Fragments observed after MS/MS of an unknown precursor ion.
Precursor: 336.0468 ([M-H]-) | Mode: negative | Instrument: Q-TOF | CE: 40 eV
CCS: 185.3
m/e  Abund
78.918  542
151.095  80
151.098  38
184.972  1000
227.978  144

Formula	C13H16BrN5O
Smiles	Cc1nc(CNC(=O)c2[nH]nc(C3CC3)c2Br)[nH]c1C
Name	4-bromo-3-cyclopropyl-N-[(4,5-dimethyl-1H-imidazol-2-yl)methyl]-1H-pyrazole-5-carboxamide
